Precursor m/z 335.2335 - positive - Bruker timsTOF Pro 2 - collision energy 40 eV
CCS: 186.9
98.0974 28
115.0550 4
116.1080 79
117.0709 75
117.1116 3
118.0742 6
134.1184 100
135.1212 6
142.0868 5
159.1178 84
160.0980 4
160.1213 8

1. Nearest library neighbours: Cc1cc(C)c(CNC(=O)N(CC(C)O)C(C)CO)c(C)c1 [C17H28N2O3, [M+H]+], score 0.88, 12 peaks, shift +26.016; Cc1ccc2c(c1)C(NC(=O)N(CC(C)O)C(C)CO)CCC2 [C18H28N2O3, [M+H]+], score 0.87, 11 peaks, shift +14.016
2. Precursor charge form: [M+H]+
3. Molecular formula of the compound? C19H30N2O3
4. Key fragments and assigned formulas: 159.1178 C12H15+, 134.1184 C6H16NO2+, 117.0709 C9H9+, 116.1080 C6H14NO+, 98.0974 C6H12N+
5. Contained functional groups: alcohol; urea; benzene ring
6. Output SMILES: CC(O)CN(C(=O)NC1CCc2ccc(C(C)C)cc21)C(C)CO
